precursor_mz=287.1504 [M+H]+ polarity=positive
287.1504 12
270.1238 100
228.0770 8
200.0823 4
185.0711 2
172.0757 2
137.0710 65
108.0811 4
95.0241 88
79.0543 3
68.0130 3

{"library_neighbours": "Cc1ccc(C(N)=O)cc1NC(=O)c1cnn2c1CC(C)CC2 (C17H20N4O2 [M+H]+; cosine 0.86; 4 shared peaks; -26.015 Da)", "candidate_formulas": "C15H18N4O2 (+0.5 ppm), C15H26OS2 (+2.2 ppm), C12H22ClF3N2 (+2.7 ppm), C10H21F3N4S (-2.7 ppm), C12H19FN4O3 (-3.5 ppm); 10 CHNOPSFCl formulas within 5 ppm", "formula": "C15H18N4O2", "precursor_ion": "C15H19N4O2+", "fragments": "270.1238 C15H16N3O2+, 228.0770 C12H10N3O2+, 137.0710 C7H9N2O+, 108.0811 C7H10N+, 95.0241 C4H3N2O+", "neutral_losses": "H3N (ammonia) to 270.1238", "smiles": "Cc1ccc(C(N)=O)cc1NC(=O)c1cnn(C(C)C)c1", "instrument": "Orbitrap ID-X, MSn scans merged into one pseudo-MS2", "collision_energy": "NCE 15/20/30/40/60 merged"}
